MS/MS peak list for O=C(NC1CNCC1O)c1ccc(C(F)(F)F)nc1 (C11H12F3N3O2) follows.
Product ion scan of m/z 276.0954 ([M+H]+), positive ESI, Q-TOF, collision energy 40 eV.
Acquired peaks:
68.051 3 C4H6N+
96.025 3
126.016 5
146.022 92 C6H3F3N+
160.037 2
166.047 3
174.017 100 C7H3F3NO+
191.044 3 C7H6F3N2O+
214.059 2 C9H7F3N3+
229.059 5 C10H8F3N2O+
240.075 3 C11H9F3N3+
Collision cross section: 165.1
